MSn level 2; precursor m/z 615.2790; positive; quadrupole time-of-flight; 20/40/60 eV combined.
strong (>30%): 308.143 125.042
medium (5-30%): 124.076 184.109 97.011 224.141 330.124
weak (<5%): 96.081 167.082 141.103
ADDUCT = [2M+H]+
FORMULA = C15H21N3O2S
FRAGMENTS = 308.143 C15H22N3O2S+; 184.109 C8H14N3O2+; 125.042 C7H9S+; 124.076 C7H10NO+; 97.011 C5H5S+
SMILES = CCC(NC(=O)NC1CC(=O)N(C2CC2)C1)c1cccs1
NAME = 3-(1-cyclopropyl-5-oxopyrrolidin-3-yl)-1-[1-(thiophen-2-yl)propyl]urea
